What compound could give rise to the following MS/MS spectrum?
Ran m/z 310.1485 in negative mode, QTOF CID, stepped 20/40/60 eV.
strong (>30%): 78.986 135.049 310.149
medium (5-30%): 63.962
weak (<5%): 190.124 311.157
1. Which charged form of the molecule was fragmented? [M-H]-
2. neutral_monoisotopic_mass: 311.1555
3. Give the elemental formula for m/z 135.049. C5H11O2S-
4. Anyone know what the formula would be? C16H25NO3S
5. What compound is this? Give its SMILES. Cc1cc(C)cc(C(C)NC(=O)CS(=O)(=O)CC(C)C)c1
